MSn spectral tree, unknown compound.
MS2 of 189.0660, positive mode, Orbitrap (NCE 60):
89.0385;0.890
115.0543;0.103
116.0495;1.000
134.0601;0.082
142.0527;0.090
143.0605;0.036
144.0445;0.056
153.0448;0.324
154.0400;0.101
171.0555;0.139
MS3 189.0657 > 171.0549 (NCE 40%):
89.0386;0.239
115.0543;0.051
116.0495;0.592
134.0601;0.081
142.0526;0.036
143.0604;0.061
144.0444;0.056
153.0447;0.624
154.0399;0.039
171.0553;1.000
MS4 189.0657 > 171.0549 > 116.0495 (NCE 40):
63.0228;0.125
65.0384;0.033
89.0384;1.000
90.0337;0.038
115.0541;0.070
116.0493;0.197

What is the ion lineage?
C10H9N2O2+ -(H2O)-> C10H7N2O+ -(C2HNO)-> C8H6N+
{"adduct": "[M+H]+", "formula": "C10H8N2O2", "smiles": "n1cc(-c2ccccc2C(=O)O)c[nH]1", "name": "2-(1H-pyrazol-4-yl)benzoic acid"}
